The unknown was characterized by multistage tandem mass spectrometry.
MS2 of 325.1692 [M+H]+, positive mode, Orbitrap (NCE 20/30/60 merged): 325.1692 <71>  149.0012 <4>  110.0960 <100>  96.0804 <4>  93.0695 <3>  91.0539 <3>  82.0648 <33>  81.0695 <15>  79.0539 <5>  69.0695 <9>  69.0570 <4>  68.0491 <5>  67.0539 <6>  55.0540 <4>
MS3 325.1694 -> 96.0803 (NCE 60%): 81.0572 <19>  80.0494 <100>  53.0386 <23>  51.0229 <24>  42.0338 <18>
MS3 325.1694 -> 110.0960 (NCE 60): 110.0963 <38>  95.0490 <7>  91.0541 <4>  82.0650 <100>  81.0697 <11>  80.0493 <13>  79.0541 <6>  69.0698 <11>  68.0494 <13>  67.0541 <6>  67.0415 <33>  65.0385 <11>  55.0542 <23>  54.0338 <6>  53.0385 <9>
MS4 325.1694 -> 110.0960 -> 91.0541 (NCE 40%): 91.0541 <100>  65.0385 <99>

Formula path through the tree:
C15H25N4O2S+ -(C9H15N3O2S)-> C6H10N+
C15H25N4O2S+ -(C8H13N3O2S)-> C7H12N+ -(H5N)-> C7H7+
- What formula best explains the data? C15H24N4O2S
- Suggested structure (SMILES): O=S(=O)(NC1CCNC12CCC2)c1ccnn1CC1CCC1
